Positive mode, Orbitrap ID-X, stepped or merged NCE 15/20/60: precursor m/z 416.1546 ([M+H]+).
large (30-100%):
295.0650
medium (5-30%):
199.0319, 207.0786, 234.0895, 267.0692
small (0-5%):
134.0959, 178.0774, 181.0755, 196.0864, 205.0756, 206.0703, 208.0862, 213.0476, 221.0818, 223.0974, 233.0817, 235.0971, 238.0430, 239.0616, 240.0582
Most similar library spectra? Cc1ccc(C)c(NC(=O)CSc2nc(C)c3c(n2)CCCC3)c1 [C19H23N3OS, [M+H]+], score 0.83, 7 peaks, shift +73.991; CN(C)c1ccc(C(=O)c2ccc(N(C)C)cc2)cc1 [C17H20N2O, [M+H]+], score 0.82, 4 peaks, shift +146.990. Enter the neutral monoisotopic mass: 415.1467. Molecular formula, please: C23H21N5OS. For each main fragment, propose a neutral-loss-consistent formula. 295.0650 C15H11N4OS+, 267.0692 C14H11N4S+, 238.0430 C13H8N3S+, 199.0319 C11H7N2S+. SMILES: Cc1ccc(NC(=O)CSc2ccc(-c3ccc(-n4cccn4)cc3)nn2)c(C)c1.
